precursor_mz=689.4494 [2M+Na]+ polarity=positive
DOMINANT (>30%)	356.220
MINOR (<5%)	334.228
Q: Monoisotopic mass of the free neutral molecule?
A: 333.2304
Q: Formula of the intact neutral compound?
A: C20H31NO3
Q: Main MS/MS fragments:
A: 356.220 C20H31NNaO3+
Q: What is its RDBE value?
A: 6
Q: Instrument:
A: Bruker timsTOF Pro 2
Q: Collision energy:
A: 20 eV
Q: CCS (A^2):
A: 251.8
